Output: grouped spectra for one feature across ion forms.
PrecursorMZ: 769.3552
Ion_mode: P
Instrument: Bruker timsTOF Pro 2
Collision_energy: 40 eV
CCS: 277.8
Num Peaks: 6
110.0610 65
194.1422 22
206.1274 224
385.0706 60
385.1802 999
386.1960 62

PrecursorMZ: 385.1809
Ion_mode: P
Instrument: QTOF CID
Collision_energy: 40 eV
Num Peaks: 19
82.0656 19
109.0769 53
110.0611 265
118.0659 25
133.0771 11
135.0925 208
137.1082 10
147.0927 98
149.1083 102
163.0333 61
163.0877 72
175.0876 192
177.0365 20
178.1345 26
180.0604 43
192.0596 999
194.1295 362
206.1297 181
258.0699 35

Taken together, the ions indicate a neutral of 384.1740 from 769.3552 as [2M+H]+; 384.1736 from 385.1809 as [M+H]+.
Which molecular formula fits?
C19H24N6OS
Peak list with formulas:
from the [M+H]+ precursor, 194.1295 C10H16N3O+, 192.0596 C9H10N3S+, 175.0876 C10H11N2O+, 135.0925 C8H11N2+, 110.0611 C6H8NO+
Any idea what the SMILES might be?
CCc1cc2c(NCC3CC(=O)N(C)C3c3cnn(C)c3C)ncnc2s1
